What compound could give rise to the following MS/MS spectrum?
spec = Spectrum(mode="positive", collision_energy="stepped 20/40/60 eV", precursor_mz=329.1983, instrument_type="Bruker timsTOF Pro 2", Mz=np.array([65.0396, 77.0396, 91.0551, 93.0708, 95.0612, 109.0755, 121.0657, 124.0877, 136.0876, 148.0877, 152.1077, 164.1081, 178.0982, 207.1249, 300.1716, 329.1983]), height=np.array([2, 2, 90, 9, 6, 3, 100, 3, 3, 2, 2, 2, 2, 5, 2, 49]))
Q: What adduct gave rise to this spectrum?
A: [M+H]+
Q: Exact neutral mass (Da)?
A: 328.1899
Q: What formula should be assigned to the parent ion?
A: C18H25N4O2+
Q: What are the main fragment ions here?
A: 207.1249 C10H15N4O+, 136.0876 C7H10N3+, 124.0877 C6H10N3+, 121.0657 C8H9O+, 95.0612 C5H7N2+, 93.0708 C7H9+, 91.0551 C7H7+
Q: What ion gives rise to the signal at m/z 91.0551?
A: C7H7+
Q: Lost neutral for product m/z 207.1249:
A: C8H10O
Q: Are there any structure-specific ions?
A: 91.0551 = benzyl/tropylium
Q: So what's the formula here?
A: C18H24N4O2
Q: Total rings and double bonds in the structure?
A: 9
Q: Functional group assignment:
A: amide; methoxy; secondary amine; benzene ring; pyrrolidine; pyrazole
Q: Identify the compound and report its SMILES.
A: COc1ccccc1CN(C)C(=O)C1CNCC1c1cnn(C)c1
